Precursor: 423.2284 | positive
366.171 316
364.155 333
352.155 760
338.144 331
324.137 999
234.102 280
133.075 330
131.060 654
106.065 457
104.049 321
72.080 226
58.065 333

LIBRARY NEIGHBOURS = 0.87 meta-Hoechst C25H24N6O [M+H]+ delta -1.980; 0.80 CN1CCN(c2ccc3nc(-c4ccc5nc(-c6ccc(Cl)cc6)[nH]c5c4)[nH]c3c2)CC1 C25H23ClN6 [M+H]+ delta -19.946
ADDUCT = [M+H]+
NEUTRAL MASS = 422.2219
FORMULA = C26H26N6
GROUPS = tertiary amine; aniline nitrogen; benzene ring; piperazine; imidazole
SMILES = Cc1ccc(-c2nc3ccc(-c4nc5ccc(N6CCN(C)CC6)cc5[nH]4)cc3[nH]2)cc1
INSTRUMENT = Orbitrap ID-X
COLLISION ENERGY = 75% (normalized)
